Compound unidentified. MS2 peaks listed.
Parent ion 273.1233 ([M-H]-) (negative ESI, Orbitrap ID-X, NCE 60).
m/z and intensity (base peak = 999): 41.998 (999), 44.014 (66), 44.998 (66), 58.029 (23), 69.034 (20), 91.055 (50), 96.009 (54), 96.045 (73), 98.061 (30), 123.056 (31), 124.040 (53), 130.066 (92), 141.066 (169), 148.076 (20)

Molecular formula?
C15H18N2O3
Candidate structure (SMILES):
O=C1CC(C(=O)NC2c3ccccc3CC2O)CCN1
